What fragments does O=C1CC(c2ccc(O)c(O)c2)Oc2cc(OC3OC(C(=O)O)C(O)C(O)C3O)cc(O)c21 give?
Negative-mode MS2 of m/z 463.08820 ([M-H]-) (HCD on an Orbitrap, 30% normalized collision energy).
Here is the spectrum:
>30%: [113.02454 151.00374 287.05487]
5-30%: [59.01378 85.02954 95.01392 99.00885 103.00375 135.04544 175.02478]
<5%: [71.01384 75.00875 117.01949 125.02450 129.01945 463.08624]
